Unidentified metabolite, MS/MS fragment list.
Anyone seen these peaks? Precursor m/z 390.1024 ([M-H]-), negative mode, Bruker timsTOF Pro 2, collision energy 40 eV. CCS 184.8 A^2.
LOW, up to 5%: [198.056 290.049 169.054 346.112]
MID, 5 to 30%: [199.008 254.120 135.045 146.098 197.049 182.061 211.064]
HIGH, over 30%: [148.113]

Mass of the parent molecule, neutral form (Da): 391.1090. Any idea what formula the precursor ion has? C19H20NO6S-. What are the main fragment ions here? 290.049 C14H12NO4S-, 199.008 C8H7O4S-, 148.113 C10H14N-, 146.098 C10H12N-, 135.045 C8H7O2-. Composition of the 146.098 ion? C10H12N-. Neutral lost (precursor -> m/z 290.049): C5H8O2. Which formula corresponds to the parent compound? C19H21NO6S. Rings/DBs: 10. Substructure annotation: carboxylic acid; aniline nitrogen; sulfonamide; benzene ring. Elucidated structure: C(CCC)N(c1ccccc1C(=O)O)S(=O)(=O)c1ccc2c(c1)OCCO2.
